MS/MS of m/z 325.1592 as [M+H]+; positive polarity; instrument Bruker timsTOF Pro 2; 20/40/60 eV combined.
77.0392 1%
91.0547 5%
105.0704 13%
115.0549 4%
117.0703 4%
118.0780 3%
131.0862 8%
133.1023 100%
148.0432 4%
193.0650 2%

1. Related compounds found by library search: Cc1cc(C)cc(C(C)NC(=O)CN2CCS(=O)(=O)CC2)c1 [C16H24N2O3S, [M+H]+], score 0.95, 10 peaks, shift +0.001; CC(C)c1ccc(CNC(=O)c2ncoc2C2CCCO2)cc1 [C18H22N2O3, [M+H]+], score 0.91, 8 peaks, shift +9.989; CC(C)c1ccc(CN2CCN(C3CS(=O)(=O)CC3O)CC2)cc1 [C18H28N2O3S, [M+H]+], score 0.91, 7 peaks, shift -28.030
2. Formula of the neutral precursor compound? C16H24N2O3S
3. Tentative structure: CC(NC(=O)CN1CCS(=O)(=O)CC1)c1ccc(C)c(C)c1
4. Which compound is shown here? N-[1-(3,4-dimethylphenyl)ethyl]-2-(1,1-dioxo-1lambda6-thiomorpholin-4-yl)acetamide
